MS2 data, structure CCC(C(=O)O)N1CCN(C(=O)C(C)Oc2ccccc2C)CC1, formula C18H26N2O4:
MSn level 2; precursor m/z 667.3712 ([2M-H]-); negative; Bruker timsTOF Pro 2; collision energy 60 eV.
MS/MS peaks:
big peaks: 333.181
mid-size peaks: 107.050, 171.114, 217.171
small peaks: 225.125
